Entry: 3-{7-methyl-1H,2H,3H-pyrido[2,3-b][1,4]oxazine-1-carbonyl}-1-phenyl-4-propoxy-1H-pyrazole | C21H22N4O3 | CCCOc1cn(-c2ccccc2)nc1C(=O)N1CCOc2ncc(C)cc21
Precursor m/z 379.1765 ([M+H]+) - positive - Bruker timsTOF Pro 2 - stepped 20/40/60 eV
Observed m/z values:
77.0395 124
104.0501 248
106.0657 39
131.0623 35
132.0450 43
156.0809 33
187.0509 482
201.1029 101
211.0874 78
229.0980 490
379.1776 999
Ion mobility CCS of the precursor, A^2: 199.1
